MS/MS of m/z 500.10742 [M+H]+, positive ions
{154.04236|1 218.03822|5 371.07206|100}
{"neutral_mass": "499.1016", "formula": "C22H22ClN7OS2", "groups": "amide; aniline nitrogen; thioether; benzene ring; aryl chloride", "smiles": "CCc1nnc(NC(=O)CSc2nnc(CNc3ccc(C)c(Cl)c3)n2-c2ccccc2)s1", "instrument": "Orbitrap ID-X", "collision_energy": "NCE 20%"}
